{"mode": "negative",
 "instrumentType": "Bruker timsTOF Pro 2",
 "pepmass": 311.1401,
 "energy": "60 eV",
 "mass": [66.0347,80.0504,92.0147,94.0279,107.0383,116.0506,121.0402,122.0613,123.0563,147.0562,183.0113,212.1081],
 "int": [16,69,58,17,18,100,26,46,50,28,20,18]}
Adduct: [M-H]-
Formula: C18H20N2O3
Fragments: 147.0562 C8H7N2O-, 123.0563 C6H7N2O-, 116.0506 C8H6N-, 92.0147 C5H2NO-, 80.0504 C5H6N-
Smiles: CC1CC(c2ccccc2)CN1C(=O)c1ccc(C(=O)O)n1C
